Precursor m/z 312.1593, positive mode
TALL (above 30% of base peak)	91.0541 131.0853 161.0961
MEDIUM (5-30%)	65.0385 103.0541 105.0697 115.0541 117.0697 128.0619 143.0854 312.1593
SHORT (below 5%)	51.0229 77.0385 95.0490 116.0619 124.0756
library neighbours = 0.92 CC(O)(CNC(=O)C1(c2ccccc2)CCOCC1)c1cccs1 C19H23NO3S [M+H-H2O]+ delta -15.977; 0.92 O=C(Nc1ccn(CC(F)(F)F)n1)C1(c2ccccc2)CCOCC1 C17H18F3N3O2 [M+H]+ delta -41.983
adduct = [M+H-H2O]+
candidate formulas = C19H23NO4 (-0.4 ppm), C12H23N7O2S (-2.4 ppm), C20H24FNS (+3.8 ppm); 20 CHNOPSFCl formulas within 5 ppm
formula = C19H23NO4
precursor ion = C19H22NO3+
groups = amide, alcohol, benzene ring, furan
smiles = C1COCCC1(C(=O)NCC(O)c1ccc(C)o1)c1ccccc1
instrument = Orbitrap ID-X, MSn scans merged into one pseudo-MS2
collision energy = merged NCE 15/20/40/60
